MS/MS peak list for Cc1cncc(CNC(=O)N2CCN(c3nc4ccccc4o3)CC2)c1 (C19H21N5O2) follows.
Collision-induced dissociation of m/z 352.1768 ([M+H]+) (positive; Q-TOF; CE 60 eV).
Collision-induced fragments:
<pre>
(77.0398 7) [C6H5+]
(91.0553 7) [C7H7+]
(93.0345 7)
(106.0662 30) [C7H8N+]
(107.0739 41) [C7H9N+]
(120.0458 10) [C7H6NO+]
(134.0610 29) [C8H8NO+]
(135.0559 17) [C7H7N2O+]
(149.0718 64) [C8H9N2O+]
(161.0721 100) [C9H9N2O+]
(204.1139 12) [C11H14N3O+]
(230.0928 7) [C12H12N3O2+]
</pre>
